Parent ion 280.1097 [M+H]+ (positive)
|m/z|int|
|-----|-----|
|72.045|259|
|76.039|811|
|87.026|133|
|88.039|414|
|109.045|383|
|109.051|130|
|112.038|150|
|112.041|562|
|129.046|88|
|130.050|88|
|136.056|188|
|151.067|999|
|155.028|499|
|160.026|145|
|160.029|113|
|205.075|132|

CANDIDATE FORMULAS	C15H18ClNO2 (-0.7 ppm), C8H17F4N3OS (-1.5 ppm), C13H14FN3O3 (+1.8 ppm), C10H18ClF4NO (+4.0 ppm); 25 CHNOPSFCl formulas within 10 ppm
FORMULA	C13H14FN3O3
GROUPS	amide; alcohol; benzene ring; aryl fluoride
SMILES	Cc1ccc(-c2noc(CCNC(=O)CO)n2)cc1F
INSTRUMENT	Bruker timsTOF Pro 2
COLLISION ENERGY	40 eV
CCS	162.6
